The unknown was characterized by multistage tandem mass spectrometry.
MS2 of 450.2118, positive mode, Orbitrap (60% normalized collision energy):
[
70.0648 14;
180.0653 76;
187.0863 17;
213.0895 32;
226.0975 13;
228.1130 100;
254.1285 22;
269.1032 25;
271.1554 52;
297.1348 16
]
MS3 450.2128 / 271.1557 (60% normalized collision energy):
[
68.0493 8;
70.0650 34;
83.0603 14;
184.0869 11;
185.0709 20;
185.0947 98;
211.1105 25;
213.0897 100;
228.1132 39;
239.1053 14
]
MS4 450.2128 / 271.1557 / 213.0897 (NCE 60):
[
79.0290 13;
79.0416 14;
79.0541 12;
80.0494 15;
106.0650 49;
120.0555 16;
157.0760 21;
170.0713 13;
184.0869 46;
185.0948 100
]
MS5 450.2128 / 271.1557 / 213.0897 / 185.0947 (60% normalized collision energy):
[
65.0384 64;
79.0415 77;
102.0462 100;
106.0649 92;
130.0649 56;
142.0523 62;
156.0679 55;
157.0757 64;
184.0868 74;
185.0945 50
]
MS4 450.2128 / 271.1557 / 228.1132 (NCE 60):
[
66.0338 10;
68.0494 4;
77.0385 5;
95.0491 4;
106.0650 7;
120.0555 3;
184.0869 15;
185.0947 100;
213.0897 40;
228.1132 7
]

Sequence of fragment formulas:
C24H28N5O4+, minus C9H9NO3 gives C15H19N4O+, minus C3H8N gives C12H11N3O+, minus CO gives C11H11N3+
C24H28N5O4+, minus C9H9NO3 gives C15H19N4O+, minus C2H5N gives C13H14N3O+
Question: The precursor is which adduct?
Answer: [M+H]+
Question: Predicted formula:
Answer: C24H27N5O4
Question: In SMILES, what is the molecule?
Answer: COc1ccc(-c2ccc(N3CCN(C(=O)Nc4cc(OC)cc(OC)c4)CC3)nn2)cc1
